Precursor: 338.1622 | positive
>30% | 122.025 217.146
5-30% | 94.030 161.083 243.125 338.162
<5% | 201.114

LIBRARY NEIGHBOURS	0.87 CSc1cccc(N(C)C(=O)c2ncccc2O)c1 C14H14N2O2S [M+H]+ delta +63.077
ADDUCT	[M+H]+
NEUTRAL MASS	337.1539
FORMULA	C18H19N5O2
NAME	N-[3-tert-butyl-1-(pyridin-2-yl)-1H-pyrazol-5-yl]-6-hydroxypyridine-3-carboxamide
SMILES	CC(C)(C)c1cc(NC(=O)c2ccc(O)nc2)n(-c2ccccn2)n1
INSTRUMENT	Bruker timsTOF Pro 2
COLLISION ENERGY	20/40/60 eV combined
CCS	186.4
